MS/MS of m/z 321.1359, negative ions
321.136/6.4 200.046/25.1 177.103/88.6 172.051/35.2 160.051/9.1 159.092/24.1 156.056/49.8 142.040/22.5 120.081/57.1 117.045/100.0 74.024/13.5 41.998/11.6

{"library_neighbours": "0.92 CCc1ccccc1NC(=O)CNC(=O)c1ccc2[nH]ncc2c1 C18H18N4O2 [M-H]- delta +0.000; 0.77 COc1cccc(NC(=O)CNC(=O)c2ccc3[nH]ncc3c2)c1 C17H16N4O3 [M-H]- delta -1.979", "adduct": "[M-H]-", "candidate_formulas": "C18H18N4O2 (+0.6 ppm), C10H19F5N4O2 (+1.1 ppm), C11H18N10S (-1.5 ppm), C12H24Cl2N6 (-2.4 ppm), C7H21ClF2N8O2 (-3.8 ppm); 20 CHNOPSFCl formulas within 5 ppm", "formula": "C18H18N4O2", "diagnostic_ions": "41.998 = cyanate", "smiles": "c1(C)cccc(C)c1NC(=O)CNC(=O)c1ccc2[nH]ncc2c1", "instrument": "Orbitrap ID-X", "collision_energy": "45% (normalized)"}
